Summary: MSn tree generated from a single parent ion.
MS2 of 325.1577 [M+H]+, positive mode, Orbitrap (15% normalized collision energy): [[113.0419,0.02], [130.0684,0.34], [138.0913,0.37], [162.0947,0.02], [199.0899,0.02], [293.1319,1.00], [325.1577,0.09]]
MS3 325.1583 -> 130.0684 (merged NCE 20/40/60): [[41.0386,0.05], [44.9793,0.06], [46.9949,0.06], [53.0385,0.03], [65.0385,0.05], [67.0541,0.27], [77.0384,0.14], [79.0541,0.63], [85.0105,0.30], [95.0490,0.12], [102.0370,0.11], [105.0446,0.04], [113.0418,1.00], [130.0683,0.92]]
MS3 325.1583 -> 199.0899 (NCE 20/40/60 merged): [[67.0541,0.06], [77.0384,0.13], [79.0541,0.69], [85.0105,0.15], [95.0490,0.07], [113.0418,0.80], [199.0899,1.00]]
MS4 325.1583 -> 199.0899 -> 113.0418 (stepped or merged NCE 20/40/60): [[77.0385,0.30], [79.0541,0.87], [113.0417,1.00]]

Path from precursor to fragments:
C16H25N2O3S+ -(C10H13NO3)-> C6H12NS+
C16H25N2O3S+ -(C7H10O2)-> C9H15N2OS+ -(C3H6N2O)-> C6H9S+
FORMULA	C16H24N2O3S
SMILES	COC1(CNC(=O)NCCOc2ccccc2)CCSCC1
